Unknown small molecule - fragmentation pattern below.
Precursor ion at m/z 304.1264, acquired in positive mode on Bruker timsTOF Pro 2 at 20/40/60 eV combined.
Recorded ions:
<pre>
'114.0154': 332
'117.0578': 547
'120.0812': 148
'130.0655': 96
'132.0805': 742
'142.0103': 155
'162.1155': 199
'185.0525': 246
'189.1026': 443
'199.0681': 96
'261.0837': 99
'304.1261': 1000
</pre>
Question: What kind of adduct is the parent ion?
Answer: [M+H]+
Question: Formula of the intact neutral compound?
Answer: C16H15F2N3O
Question: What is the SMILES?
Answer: CN1CCN(C(=O)c2ncc(F)cc2F)c2ccccc2C1
